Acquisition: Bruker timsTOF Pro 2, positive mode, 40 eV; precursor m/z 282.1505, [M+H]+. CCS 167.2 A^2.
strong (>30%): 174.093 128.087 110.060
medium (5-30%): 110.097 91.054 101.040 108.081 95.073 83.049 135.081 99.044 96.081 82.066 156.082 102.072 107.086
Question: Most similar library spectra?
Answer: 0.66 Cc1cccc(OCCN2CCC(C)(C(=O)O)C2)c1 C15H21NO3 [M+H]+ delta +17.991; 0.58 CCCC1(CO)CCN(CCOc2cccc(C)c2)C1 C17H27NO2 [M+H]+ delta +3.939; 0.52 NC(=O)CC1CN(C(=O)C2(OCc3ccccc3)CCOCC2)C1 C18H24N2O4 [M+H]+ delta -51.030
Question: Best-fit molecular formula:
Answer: C15H20FNO3
Question: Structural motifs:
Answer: carboxylic acid, tertiary amine, benzene ring, pyrrolidine
Question: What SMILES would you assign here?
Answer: Cc1cccc(OCCN2CCC(CF)(C(=O)O)C2)c1
